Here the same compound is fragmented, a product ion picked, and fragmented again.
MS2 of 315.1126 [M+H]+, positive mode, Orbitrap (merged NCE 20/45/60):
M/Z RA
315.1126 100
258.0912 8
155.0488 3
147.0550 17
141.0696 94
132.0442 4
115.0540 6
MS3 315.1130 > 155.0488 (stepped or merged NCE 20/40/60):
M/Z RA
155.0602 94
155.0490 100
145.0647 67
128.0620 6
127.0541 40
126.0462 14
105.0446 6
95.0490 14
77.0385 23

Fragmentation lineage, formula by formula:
C20H15N2O2+ -(C9H8N2O)-> C11H7O+
Formula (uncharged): C20H14N2O2. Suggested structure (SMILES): O=C(Cn1cnc2ccccc2c1=O)c1ccc2ccccc2c1.
